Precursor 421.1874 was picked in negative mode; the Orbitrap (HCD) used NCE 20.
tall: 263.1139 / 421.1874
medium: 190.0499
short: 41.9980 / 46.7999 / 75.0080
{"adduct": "[M-H]-", "neutral_mass": "422.1954", "formula": "C23H26N4O4", "fragments": "263.1139 C12H15N4O3-", "smiles": "COc1ccc2ccccc2c1C1NC(=O)NC2=C1C(=O)N(CCN1CCOCC1)C2"}
